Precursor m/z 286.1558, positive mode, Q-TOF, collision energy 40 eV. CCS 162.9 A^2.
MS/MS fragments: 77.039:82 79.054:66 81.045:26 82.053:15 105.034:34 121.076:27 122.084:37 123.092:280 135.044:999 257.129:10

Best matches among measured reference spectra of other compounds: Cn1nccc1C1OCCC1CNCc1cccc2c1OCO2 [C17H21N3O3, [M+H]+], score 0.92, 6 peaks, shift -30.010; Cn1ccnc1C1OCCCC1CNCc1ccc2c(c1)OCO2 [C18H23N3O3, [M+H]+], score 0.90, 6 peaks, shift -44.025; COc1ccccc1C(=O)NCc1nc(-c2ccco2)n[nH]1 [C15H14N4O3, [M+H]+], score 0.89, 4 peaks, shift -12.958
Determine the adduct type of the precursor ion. [M+H]+
What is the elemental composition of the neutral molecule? C16H19N3O2
Assigned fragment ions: 135.044 C8H7O2+; 123.092 C7H11N2+; 122.084 C7H10N2+; 79.054 C6H7+; 77.039 C6H5+
Name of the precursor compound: [(1,3-dioxaindan-4-yl)methyl]({5H,6H,7H,8H-imidazo[1,2-a]pyridin-8-yl}methyl)amine
Molecular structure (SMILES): c1cc(CNCC2CCCn3ccnc32)c2c(c1)OCO2
